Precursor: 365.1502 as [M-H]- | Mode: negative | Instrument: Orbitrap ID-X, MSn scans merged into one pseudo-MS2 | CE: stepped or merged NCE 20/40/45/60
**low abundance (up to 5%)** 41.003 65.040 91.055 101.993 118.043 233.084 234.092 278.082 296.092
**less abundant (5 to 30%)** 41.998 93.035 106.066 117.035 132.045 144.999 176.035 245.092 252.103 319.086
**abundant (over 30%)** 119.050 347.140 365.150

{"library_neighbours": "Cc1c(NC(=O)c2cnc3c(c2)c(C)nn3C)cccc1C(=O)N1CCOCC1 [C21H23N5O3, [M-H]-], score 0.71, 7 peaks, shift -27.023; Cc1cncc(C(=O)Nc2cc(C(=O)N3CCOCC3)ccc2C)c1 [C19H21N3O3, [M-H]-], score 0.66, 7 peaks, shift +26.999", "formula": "C21H22N2O4", "precursor_ion": "C21H21N2O4-", "diagnostic_ions": "41.998 = cyanate", "groups": "amide, benzene ring, morpholine", "smiles": "Cc1c(NC(=O)c2ccc3c(c2)CCO3)cccc1C(=O)N1CCOCC1"}
